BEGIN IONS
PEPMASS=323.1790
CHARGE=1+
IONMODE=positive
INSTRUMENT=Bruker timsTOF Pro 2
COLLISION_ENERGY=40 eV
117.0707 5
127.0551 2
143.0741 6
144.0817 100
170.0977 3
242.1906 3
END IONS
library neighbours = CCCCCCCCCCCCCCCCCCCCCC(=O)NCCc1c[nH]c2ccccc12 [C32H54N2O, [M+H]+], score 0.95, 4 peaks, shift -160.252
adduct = [M+H]+
candidate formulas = C17H26N2O2S (+0.7 ppm), C13H26N2O7 (-7.1 ppm), C17H23FN2O3 (+7.6 ppm), C19H24F2O2 (-8.4 ppm), C13H22N8S (+9.0 ppm); 28 CHNOPSFCl formulas within 10 ppm
formula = C17H26N2O2S
smiles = CCCC(CCC)S(=O)(=O)NCCc1c[nH]c2ccccc12
